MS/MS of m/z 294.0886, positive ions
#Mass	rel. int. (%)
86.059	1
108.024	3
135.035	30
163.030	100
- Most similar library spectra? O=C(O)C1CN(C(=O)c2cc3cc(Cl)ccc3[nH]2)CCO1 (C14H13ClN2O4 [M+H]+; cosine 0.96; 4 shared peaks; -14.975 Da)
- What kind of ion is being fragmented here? [M+H]+
- Proposed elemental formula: C13H12FN3O4
- The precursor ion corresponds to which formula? C13H13FN3O4+
- Deduced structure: O=C(O)C1CN(C(=O)c2cc(F)cc3[nH]cnc23)CCO1
- Instrument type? Bruker timsTOF Pro 2
- Which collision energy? 40 eV
- Collision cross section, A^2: 161.3
